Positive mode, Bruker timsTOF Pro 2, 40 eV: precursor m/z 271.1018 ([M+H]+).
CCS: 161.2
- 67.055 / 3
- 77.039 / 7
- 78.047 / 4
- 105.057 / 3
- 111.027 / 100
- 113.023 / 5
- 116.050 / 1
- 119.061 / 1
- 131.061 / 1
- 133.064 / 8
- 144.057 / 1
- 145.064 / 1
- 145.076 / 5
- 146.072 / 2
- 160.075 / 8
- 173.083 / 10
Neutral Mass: 270.0939
Formula: C14H14N4S
Groups: aniline nitrogen; benzene ring; thiophene
Smiles: Cc1ccc(CNc2cccc(-c3nnc[nH]3)c2)s1
Name: N-[(5-methylthiophen-2-yl)methyl]-3-(4H-1,2,4-triazol-3-yl)aniline
